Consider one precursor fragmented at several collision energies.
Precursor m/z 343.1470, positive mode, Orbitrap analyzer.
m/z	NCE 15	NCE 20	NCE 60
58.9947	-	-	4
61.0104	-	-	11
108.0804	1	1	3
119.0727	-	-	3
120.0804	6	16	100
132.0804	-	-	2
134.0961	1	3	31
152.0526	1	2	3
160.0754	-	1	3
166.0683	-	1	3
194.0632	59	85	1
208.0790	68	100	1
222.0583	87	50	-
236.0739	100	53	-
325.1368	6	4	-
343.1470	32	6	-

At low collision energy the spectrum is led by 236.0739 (C12H14NO2S+); at high energy, 120.0804 (C8H10N+) takes over.
Adduct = [M+H]+
Fragments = 236.0739 C12H14NO2S+, 222.0583 C11H12NO2S+, 208.0790 C11H14NOS+, 194.0632 C10H12NOS+, 134.0961 C9H12N+, 120.0804 C8H10N+, 61.0104 C2H5S+
Formula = C19H22N2O2S
Smiles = c1(C)ccc(NC(=O)CSCC(=O)Nc2ccccc2CC)cc1
Name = 2-{[2-(2-ethylanilino)-2-oxoethyl]sulfanyl}-N-(4-methylphenyl)acetamide
